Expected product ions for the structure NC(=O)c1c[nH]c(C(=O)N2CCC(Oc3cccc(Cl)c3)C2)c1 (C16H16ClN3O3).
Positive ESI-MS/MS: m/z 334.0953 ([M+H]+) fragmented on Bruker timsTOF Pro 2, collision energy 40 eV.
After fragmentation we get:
> 30 %: 137.0351 [C6H5N2O2+]	120.0084 [C6H2NO2+]	94.0290 [C5H4NO+]	70.0653 [C4H8N+] | 5–30 %: 198.0686 [C10H13ClNO+]	153.0107 [C8H6ClO+]	146.0731	125.0154 [C7H6Cl+]
CCS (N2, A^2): 175.8
